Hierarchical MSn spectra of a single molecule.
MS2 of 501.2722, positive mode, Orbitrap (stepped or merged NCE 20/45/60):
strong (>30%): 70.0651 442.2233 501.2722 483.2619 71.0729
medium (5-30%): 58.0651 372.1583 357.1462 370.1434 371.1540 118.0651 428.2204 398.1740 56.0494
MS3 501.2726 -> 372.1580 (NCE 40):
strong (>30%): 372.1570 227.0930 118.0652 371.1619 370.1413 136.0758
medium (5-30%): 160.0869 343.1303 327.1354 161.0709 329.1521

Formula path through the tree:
C27H33N8O2+ -(C7H15NO)-> C20H18N7O+
{"adduct": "[M+H]+", "formula": "C27H32N8O2", "smiles": "C=CCn1c(=O)c2cnc(Nc3ccc(N4CCN(C)CC4)cc3)nc2n1-c1cccc(C(C)(C)O)n1"}
